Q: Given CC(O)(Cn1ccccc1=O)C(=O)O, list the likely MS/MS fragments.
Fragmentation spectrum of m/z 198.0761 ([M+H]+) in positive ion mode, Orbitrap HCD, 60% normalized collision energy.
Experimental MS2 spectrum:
96.044	999
57.033	65
81.057	56
152.071	55
43.018	43
80.049	41
78.034	39
109.052	29
134.060	26
110.060	21
